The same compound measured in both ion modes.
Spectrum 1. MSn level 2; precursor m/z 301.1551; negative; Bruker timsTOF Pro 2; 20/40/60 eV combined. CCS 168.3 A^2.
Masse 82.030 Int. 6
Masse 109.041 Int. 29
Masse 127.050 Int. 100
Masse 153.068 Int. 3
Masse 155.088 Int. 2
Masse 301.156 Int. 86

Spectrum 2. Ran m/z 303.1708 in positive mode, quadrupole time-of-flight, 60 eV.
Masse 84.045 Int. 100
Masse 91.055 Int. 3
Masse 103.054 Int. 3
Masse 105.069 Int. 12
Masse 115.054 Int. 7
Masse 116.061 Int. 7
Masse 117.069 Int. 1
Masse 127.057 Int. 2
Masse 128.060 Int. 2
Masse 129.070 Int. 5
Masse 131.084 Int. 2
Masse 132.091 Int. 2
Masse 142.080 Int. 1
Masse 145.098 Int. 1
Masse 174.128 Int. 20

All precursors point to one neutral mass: 302.1624 from 301.1551 as [M-H]-, 302.1635 from 303.1708 as [M+H]+.
FORMULA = C17H22N2O3
FRAGMENTS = from the [M+H]+ precursor, 174.128 C12H16N+; 116.061 C9H8+; 115.054 C9H7+; 105.069 C8H9+; 84.045 C4H6NO+
SMILES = O=C1CCC(C(=O)N2CCC(c3ccccc3CO)CC2)N1
NAME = 5-{4-[2-(hydroxymethyl)phenyl]piperidine-1-carbonyl}pyrrolidin-2-one
